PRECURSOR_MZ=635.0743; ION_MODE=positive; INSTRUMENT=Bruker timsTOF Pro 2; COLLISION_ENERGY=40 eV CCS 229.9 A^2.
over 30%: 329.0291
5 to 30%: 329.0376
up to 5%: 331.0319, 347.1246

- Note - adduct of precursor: [2M+Na]+
- Neutral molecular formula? C12H10N4O4S
- Best-matching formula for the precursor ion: C24H20N8NaO8S2+
